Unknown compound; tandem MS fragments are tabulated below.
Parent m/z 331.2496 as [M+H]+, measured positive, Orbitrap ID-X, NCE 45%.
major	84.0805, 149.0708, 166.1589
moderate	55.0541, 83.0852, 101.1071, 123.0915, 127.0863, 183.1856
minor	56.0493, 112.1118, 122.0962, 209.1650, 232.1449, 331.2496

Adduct [M+H]+ -> M = 331.2496 - 1.0073 = 330.2423 Da
Of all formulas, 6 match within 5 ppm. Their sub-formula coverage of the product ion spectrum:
C19H30N4O +1.1 ppm, 100%
C9H28F2N10O +2.3 ppm, 8%
C16H31FN4O2 -2.4 ppm, 65%
C17H35N2O2P -3.9 ppm, 65%
C18H35ClN2O -4.4 ppm, 61%
Result: C19H30N4O explains the most MS/MS signal at +1.1 ppm, RDBE 7.
Interpreting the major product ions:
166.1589 C11H20N+, loss of C8H11N3O
149.0708 C8H9N2O+, loss of C11H22N2
127.0863 C6H11N2O+, loss of C13H20N2
101.1071 C5H13N2+, loss of C14H18N2O
84.0805 C5H10N+, loss of C14H21N3O
Portions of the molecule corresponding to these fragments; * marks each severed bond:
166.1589 *CC1CCCN1C1CCCCC1
149.0708 *C(=O)Nc1ccc(C)nc1C
127.0863 *C(=O)NCC1CCCN1*
101.1071 *NCC1CCCN1*
These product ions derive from Cc1ccc(NC(=O)NCC2CCCN2C2CCCCC2)c(C)n1, molecular formula C19H30N4O.
